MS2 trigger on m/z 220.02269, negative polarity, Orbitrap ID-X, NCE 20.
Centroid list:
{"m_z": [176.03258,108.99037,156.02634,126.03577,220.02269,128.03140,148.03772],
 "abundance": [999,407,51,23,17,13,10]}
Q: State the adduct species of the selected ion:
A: [M-H]-
Q: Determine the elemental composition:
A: C8H6F3NO3
Q: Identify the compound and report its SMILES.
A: c1(C(=O)O)oc(C2CC2)nc1C(F)(F)F
